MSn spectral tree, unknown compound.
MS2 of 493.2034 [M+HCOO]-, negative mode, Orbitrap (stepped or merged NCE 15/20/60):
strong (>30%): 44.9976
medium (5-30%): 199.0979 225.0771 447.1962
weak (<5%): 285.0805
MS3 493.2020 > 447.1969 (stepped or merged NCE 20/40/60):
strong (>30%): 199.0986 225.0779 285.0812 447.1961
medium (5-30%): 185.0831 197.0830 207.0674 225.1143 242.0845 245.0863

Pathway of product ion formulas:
C25H29N6O3S- -(CH2O2)-> C24H27N6OS-
{"formula": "C24H28N6OS", "name": "1-(4-PHENYLPIPERAZIN-1-YL)-2-{2-[2-(THIOMORPHOLIN-4-YL)PYRIDIN-4-YL]-1H-IMIDAZOL-1-YL}ETHAN-1-ONE", "smiles": "O=C(Cn1ccnc1-c1ccnc(N2CCSCC2)c1)N1CCN(c2ccccc2)CC1"}
